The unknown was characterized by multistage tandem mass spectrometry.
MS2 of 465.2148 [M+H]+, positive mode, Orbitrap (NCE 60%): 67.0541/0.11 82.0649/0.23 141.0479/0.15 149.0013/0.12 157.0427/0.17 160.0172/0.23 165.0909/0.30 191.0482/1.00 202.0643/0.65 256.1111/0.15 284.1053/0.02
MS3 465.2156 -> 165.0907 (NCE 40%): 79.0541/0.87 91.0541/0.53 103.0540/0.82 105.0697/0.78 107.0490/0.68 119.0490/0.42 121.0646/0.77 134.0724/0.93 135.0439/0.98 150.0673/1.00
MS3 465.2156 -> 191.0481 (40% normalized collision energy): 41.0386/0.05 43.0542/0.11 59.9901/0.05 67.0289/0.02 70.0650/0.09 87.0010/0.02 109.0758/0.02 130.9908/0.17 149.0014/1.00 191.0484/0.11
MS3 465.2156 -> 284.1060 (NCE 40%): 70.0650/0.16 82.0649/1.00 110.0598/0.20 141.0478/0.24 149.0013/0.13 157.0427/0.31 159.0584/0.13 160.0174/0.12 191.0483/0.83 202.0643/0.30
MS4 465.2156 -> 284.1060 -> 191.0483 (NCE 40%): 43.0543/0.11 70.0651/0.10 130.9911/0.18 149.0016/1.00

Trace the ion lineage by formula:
C22H33N4O5S+ -(C12H20N4O3S)-> C10H13O2+
C22H33N4O5S+ -(C16H22N2O2)-> C6H11N2O3S+
C22H33N4O5S+ -(C10H15NO2)-> C12H18N3O3S+ -(C6H7N)-> C6H11N2O3S+
1. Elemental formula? C22H32N4O5S
2. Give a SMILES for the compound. COc1ccc(CCNC(=O)C2CCN(S(=O)(=O)c3cn(C(C)C)cn3)CC2)cc1OC
3. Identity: N-[2-(3,4-DIMETHOXYPHENYL)ETHYL]-1-{[1-(PROPAN-2-YL)-1H-IMIDAZOL-4-YL]SULFONYL}PIPERIDINE-4-CARBOXAMIDE
